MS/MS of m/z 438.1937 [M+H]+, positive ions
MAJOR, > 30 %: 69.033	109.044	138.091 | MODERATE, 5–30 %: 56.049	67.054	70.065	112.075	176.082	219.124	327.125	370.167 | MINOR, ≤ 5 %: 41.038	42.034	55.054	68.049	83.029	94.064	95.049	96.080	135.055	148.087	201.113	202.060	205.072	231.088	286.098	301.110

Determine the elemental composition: C23H24FN5O3. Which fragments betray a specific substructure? 109.044 = fluorobenzyl. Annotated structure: Cn1c(=O)n(Cc2ccccc2F)c(=O)c2c(N3CCN(C(=O)C4CC4)CC3)ccnc21. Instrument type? Orbitrap ID-X. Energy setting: 60% (normalized).
